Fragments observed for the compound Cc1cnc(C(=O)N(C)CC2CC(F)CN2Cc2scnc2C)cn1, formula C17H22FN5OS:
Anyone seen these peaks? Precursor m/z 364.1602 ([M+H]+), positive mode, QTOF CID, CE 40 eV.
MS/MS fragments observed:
112.0219 100 (C5H6NS+), 222.1045 12 (C11H13FN3O+), 85.0107 7, 235.1360 5 (C12H16FN4+), 102.0718 3 (C5H9FN+)
Collision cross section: 182.5
